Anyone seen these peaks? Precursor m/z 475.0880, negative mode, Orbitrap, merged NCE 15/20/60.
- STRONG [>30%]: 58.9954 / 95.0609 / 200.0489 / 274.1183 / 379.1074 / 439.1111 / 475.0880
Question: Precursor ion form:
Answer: [M+Cl]-
Question: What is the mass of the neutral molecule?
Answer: 440.1188
Question: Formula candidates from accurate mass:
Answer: C14H29FO10S2 (0.0 ppm), C18H24N4O5S2 (-0.5 ppm), C23H18F2N2O5 (+0.5 ppm); 150 CHNOPSFCl formulas within 5 ppm
Question: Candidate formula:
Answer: C18H24N4O5S2
Question: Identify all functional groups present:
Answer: amide, methoxy, sulfonamide, thioether, benzene ring, pyrazole
Question: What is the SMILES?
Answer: c1(C(=O)Nc2cc(OC)cc(OC)c2)cn(CC)nc1S(=O)(=O)N1CCSCC1
Question: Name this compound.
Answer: N-(3,5-DIMETHOXYPHENYL)-1-ETHYL-3-(THIOMORPHOLINE-4-SULFONYL)-1H-PYRAZOLE-4-CARBOXAMIDE
